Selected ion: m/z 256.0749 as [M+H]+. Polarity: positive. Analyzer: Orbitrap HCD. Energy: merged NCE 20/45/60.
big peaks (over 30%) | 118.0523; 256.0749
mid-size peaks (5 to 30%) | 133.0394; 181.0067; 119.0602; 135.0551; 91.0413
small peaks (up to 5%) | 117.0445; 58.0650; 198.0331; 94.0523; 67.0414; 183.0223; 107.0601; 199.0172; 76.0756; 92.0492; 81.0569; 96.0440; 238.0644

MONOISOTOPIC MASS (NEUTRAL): 255.0678
Give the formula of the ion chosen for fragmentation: C10H14N3O3S+
Major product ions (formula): 198.0331 C7H8N3O2S+; 183.0223 C7H7N2O2S+; 181.0067 C7H5N2O2S+; 119.0602 C7H7N2+; 118.0523 C7H6N2+; 117.0445 C7H5N2+; 58.0650 C3H8N+
Formula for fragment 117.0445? C7H5N2+
The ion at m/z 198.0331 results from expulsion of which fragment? C3H6O
What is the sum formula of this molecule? C10H13N3O3S
Note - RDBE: 6
Key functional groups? alcohol; sulfonamide; pyridine
2D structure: CC(O)CNS(=O)(=O)c1c[nH]c2ncccc12
